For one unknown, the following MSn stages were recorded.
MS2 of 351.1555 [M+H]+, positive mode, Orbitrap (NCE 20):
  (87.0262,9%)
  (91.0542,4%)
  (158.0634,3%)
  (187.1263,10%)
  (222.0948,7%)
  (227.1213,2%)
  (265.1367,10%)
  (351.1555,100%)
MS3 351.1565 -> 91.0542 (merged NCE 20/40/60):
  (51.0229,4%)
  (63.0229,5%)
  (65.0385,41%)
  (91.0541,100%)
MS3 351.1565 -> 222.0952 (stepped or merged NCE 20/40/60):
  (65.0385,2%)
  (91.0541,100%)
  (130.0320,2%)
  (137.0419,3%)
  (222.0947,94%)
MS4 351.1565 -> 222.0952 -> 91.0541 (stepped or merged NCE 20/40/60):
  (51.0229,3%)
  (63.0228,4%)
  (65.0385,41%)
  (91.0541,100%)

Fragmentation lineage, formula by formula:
C18H27N2OS2+ -(C11H20N2OS2)-> C7H7+
C18H27N2OS2+ -(C6H11NS)-> C12H16NOS+ -(C5H9NOS)-> C7H7+
Composition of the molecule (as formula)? C18H26N2OS2
Connectivity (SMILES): C(=O)(CSCc1ccccc1)N1CCCN(C2CCSC2)CC1
